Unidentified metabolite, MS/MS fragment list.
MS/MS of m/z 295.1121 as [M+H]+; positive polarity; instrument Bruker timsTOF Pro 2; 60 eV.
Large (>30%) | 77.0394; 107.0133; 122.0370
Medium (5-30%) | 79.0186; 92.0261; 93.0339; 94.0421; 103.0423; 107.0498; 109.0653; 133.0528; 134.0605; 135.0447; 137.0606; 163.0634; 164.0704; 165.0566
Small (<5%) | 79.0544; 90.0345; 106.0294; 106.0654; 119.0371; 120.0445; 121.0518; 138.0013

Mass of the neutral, [M+H]+ basis: 295.1121 - 1.0073 = 294.1048 Da
10 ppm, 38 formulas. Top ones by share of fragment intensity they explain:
C14H18N2O3S +3.4 ppm, 100%
C8H19N6O2PS +6.9 ppm, 100%
C11H14N6O4 -9.6 ppm, 96%
Parsimony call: C14H18N2O3S (+3.4 ppm, RDBE 7) beats C8H19N6O2PS, which covers the fragments equally but needs more heteroatom kinds.
What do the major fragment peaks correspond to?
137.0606 C8H9O2+, loss of C6H10N2OS
122.0370 C7H6O2+, loss of C7H13N2OS
94.0421 C6H6O+, loss of C8H13N2O2S
92.0261 C6H4O+, loss of C8H15N2O2S
77.0394 C6H5+, loss of C8H14N2O3S; phenyl
Cleaved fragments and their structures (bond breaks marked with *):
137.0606 *c1cc(OC)cc(OC)c1
Result: 2-(butan-2-ylsulfanyl)-5-(3,5-dimethoxyphenyl)-1,3,4-oxadiazole | C14H18N2O3S | CCC(C)Sc1nnc(-c2cc(OC)cc(OC)c2)o1
